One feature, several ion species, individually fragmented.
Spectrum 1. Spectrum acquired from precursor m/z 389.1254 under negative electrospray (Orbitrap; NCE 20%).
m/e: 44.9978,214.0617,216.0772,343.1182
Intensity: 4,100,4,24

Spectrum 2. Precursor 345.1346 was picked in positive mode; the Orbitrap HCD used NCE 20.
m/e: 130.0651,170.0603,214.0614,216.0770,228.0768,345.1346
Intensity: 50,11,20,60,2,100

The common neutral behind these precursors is 344.1272 from 389.1254 as [M+HCOO]-, 344.1273 from 345.1346 as [M+H]+.
Question: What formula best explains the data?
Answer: C20H16N4O2
Question: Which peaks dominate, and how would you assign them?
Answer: from the [M+H]+ precursor, 216.0770 C11H10N3O2+, 214.0614 C11H8N3O2+, 170.0603 C11H8NO+, 130.0651 C9H8N+
Question: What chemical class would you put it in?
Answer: Diazanaphthalenes / Benzodiazines
Question: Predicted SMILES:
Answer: O=C1NCc2nc3ccccc3c(=O)n2C1Cc1c[nH]c2ccccc12
Question: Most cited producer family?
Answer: Trichocomaceae
